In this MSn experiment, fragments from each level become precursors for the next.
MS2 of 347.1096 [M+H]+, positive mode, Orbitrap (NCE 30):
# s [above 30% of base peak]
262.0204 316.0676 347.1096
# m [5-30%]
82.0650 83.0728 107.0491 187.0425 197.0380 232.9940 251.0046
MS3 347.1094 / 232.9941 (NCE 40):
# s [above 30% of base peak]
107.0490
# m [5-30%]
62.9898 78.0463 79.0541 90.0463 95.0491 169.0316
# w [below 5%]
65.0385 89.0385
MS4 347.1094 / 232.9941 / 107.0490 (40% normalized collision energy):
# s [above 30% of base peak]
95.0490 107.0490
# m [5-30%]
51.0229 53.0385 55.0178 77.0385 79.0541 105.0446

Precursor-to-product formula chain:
C14H23N2O4S2+, minus C6H14N2 gives C8H9O4S2+
Molecular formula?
C14H22N2O4S2
Write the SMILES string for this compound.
c1c(S(C)(=O)=O)ccc(C)c1S(=O)(=O)N1CCC(NC)CC1
